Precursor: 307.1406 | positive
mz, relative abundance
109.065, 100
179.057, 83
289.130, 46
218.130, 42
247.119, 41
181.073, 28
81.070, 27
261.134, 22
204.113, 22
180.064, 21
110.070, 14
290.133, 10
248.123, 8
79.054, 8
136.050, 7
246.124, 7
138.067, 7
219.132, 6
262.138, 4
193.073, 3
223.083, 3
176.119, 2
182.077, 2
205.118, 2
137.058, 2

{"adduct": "[M+H]+", "formula": "C14H18N4O4", "groups": "carboxylic acid, imidazole, pyrimidine", "smiles": "Cn1c(=O)[nH]c(=O)c2[nH]c(CC3(CC(=O)O)CCCC3)nc21", "instrument": "Bruker timsTOF Pro 2", "collision_energy": "40 eV", "ccs": "170.7"}
